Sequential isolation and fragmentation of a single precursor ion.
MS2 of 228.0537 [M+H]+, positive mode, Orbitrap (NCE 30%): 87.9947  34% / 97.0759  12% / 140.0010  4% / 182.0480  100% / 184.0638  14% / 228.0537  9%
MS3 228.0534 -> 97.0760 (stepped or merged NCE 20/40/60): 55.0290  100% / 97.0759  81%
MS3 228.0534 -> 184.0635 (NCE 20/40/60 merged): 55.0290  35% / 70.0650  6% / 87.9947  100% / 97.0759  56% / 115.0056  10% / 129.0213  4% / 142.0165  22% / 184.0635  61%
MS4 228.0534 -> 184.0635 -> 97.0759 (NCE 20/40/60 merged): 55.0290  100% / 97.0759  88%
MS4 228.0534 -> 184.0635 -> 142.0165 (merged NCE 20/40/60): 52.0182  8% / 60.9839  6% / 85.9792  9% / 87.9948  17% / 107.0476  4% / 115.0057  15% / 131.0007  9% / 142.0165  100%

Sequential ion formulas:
C9H11ClN3O2+ -(CO2)-> C8H11ClN3+ -(C3H6)-> C5H5ClN3+
- What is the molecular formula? C9H10ClN3O2
- Proposed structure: O=C(O)c1nc(N2CCCC2)ncc1Cl
